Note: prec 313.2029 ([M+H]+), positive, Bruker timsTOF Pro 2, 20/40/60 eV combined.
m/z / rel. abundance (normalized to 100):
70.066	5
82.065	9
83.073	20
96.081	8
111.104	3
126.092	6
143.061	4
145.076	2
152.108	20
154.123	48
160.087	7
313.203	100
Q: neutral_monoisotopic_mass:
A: 312.1950
Q: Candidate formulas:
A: C15H25FN4O2 (-1.7 ppm), C18H24N4O (+2.0 ppm), C8H22F2N10O (+3.2 ppm), C12H29ClN4O3 (+9.0 ppm); 20 CHNOPSFCl formulas within 10 ppm
Q: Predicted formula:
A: C18H24N4O
Q: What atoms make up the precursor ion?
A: C18H25N4O+
Q: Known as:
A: 6-methyl-N-[1-(oxolan-3-yl)piperidin-4-yl]quinazolin-4-amine
Q: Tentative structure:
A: C1OCCC1N1CCC(Nc2ncnc3ccc(C)cc23)CC1
